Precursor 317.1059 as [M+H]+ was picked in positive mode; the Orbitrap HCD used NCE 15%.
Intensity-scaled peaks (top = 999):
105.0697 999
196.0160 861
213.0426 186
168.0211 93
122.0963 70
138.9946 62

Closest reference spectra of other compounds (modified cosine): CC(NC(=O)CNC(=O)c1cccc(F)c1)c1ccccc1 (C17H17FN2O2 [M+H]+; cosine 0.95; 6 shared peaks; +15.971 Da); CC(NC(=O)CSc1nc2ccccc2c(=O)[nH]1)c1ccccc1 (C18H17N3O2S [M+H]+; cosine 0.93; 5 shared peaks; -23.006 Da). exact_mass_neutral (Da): 316.0979. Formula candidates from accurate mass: C14H18ClFN2O3 (-1.2 ppm), C17H17ClN2O2 (+2.4 ppm), C15H16N4O2S (-2.4 ppm), C12H22F2O3S2 (+2.5 ppm); 27 CHNOPSFCl formulas within 5 ppm. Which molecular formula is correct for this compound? C17H17ClN2O2. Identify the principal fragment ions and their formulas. 213.0426 C9H10ClN2O2+; 196.0160 C9H7ClNO2+; 168.0211 C8H7ClNO+; 122.0963 C8H12N+; 105.0697 C8H9+. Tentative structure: CC(NC(=O)CNC(=O)c1cccc(Cl)c1)c1ccccc1.
